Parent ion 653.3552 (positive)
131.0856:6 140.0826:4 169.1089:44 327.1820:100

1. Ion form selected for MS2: [2M+H]+
2. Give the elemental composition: C18H22N4O2
3. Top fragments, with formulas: 327.1820 C18H23N4O2+; 169.1089 C7H13N4O+; 131.0856 C10H11+
4. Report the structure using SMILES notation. O=C(Cc1cccc(C2CC2)c1)N1CCCC(c2nc(=O)[nH][nH]2)C1
5. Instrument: Bruker timsTOF Pro 2
6. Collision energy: stepped 20/40/60 eV
7. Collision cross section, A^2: 240.6
